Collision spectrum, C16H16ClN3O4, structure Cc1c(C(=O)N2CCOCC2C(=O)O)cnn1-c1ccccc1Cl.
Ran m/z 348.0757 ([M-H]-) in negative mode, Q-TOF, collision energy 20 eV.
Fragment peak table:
126.0113 ... 3%
153.0644 ... 4%
191.0388 ... 33%
235.0273 ... 100%
304.0851 ... 36%
348.0759 ... 36%
